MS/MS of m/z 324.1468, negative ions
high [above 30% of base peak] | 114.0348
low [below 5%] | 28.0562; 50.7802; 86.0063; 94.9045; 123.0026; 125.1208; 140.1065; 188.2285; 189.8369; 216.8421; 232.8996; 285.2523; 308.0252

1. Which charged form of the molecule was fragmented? [M-H]-
2. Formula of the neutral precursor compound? C17H19N5O2
3. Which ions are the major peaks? 114.0348 C8H4N-
4. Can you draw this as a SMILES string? COC1CN(C(=O)c2cccc3cc[nH]c23)CC1c1cn(C)nn1
5. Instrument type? Bruker timsTOF Pro 2
6. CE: 60 eV
7. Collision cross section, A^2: 195.6
